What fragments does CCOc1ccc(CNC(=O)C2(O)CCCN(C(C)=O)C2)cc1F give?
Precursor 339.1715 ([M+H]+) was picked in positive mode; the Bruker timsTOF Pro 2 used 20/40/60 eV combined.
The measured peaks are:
77.039:82 105.034:59 125.040:999 153.072:576 297.162:25
CCS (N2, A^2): 184.0
